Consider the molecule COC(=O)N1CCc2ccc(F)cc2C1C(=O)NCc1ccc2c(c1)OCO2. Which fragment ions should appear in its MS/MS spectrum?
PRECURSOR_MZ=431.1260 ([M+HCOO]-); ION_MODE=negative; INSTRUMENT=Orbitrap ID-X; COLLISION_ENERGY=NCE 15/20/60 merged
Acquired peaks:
{41.9980 / 83 <CNO-> | 44.9976 / 847 <CHO2-> | 61.9878 / 41 | 148.0559 / 191 | 176.0510 / 79 | 218.0486 / 320 | 353.0941 / 999 <C19H14FN2O4->}
